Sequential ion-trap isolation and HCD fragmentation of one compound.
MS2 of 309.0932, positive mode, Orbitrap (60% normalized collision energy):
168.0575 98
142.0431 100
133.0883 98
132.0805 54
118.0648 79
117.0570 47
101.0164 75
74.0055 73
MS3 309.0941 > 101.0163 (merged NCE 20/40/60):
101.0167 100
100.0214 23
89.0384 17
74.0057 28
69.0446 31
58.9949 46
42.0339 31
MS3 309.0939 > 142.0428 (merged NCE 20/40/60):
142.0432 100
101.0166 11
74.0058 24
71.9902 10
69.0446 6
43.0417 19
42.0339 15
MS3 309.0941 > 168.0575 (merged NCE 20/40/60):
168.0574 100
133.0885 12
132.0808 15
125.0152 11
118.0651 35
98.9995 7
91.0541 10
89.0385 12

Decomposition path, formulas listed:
C14H18ClN4S+ -(C11H13ClN2)-> C3H5N2S+
C14H18ClN4S+ -(C9H10ClN)-> C5H8N3S+
C14H18ClN4S+ -(C5H7N3S)-> C9H11ClN+
1. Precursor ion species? [M+H]+
2. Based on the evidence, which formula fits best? C14H17ClN4S
3. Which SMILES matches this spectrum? c1(N2CCN(c3cc(Cl)ccc3C)CC2)nc(C)ns1
4. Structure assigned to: 1-(5-chloro-2-methylphenyl)-4-(3-methyl-1,2,4-thiadiazol-5-yl)piperazine
